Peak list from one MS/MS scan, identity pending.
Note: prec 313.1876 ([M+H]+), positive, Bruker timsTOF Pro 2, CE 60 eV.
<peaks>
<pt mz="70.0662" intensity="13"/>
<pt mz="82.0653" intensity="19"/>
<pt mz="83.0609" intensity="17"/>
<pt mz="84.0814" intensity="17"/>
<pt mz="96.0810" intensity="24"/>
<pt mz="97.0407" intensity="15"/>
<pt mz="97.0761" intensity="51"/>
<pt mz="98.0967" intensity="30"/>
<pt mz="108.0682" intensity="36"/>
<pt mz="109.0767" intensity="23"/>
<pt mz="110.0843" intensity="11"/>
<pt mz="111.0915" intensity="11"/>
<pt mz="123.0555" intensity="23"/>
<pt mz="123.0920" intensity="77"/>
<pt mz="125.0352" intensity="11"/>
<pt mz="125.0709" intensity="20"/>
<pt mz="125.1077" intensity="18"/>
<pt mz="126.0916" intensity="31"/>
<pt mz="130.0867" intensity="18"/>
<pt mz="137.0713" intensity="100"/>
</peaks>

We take [M+H]+, so the intact neutral weighs 313.1876 - 1.0073 = 312.1803 Da.
Candidates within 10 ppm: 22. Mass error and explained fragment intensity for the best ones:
C14H24N4O4 +1.8 ppm, 100%
C15H20N8 -2.5 ppm, 92%
C12H21FN8O -6.1 ppm, 98%
C15H25FN4S +6.2 ppm, 67%
C14H25ClN6 -8.3 ppm, 94%
Final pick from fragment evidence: C14H24N4O4, at +1.8 ppm, RDBE 5.
Identify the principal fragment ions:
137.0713 C7H9N2O+, loss of C7H16N2O3
126.0916 C7H12NO+, loss of C7H13N3O3
123.0920 C7H11N2+, loss of C7H14N2O4
123.0555 C6H7N2O+, loss of C8H18N2O3
109.0767 C6H9N2+, loss of C8H16N2O4
108.0682 C6H8N2+, loss of C8H17N2O4
98.0967 C6H12N+, loss of C8H13N3O4
97.0761 C5H9N2+, loss of C9H16N2O4
96.0810 C6H10N+, loss of C8H15N3O4
Substructures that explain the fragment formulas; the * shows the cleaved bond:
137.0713 *C(=O)N1CCN(*)C(CC)C1
123.0920 *CN1CCN(*)CC1CC
109.0767 *N1CCN(*)C(CC)C1
Confirmed: CCC1CN(C(=O)Cn2nc(C)oc2=O)CCN1CCOC (C14H24N4O4).
